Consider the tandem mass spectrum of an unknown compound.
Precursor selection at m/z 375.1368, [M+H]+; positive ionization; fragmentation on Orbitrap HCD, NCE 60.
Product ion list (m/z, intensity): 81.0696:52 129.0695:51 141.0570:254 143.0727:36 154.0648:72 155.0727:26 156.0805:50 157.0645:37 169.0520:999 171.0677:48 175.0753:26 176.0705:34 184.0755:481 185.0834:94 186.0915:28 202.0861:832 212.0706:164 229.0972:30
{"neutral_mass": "374.1300", "precursor_ion": "C19H23N2O4S+", "fragments": "212.0706 C13H10NO2+; 184.0755 C12H10NO+; 156.0805 C11H10N+; 154.0648 C11H8N+; 81.0696 C6H9+", "formula": "C19H22N2O4S", "rdbe": "10", "groups": "amide; sulfone; methoxy; benzene ring; pyridine", "smiles": "COc1ccc(-c2cncc(C(=O)NCC3CCS(=O)(=O)CC3)c2)cc1"}
